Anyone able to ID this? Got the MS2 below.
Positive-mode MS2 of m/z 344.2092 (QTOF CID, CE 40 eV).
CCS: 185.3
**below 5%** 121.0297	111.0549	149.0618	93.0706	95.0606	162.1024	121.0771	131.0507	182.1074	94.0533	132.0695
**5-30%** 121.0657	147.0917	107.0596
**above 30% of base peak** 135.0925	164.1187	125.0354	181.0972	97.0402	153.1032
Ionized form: [M+H]+. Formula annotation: C18H25N5O2. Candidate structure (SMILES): CC(C)Cn1[nH]c(CC(=O)N2CCCC(c3ncccn3)C2)cc1=O.
